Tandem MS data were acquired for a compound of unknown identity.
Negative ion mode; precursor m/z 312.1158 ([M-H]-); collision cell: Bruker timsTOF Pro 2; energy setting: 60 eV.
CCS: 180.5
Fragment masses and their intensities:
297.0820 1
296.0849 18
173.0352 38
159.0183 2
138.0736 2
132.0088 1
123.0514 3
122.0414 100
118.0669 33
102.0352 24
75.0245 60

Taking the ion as [M-H]-, the neutral mass is 312.1158 + 1.0073 = 313.1231 Da.
Of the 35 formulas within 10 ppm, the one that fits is C17H16FN3O2 (+1.3 ppm, RDBE 11).
Fragment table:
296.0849 C16H11FN3O2-, loss of CH4
173.0352 C9H5N2O2-, loss of C8H10FN
122.0414 C7H5FN-, loss of C10H10N2O2
102.0352 C7H4N-, loss of C10H11FN2O2
75.0245 C6H3-, loss of C11H12FN3O2
Substructures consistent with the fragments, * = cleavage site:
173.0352 *C(=O)Nc1ccc2nc(C)oc2c1
Here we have 4-(dimethylamino)-3-fluoro-N-(2-methyl-1,3-benzoxazol-6-yl)benzamide, C17H16FN3O2, whose SMILES is N(C(=O)c1ccc(N(C)C)c(F)c1)c1ccc2nc(C)oc2c1.
